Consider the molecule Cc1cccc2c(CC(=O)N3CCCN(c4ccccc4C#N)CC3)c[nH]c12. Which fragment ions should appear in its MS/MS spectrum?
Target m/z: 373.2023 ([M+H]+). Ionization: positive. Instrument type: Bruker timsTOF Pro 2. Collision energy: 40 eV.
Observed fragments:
dominant, over 30%: 144.081 [C10H10N+] 202.134 [C12H16N3+]
intermediate, 5 to 30%: 159.092 [C10H11N2+] 174.103 [C10H12N3+]
minor, up to 5%: 172.076 [C11H10NO+]
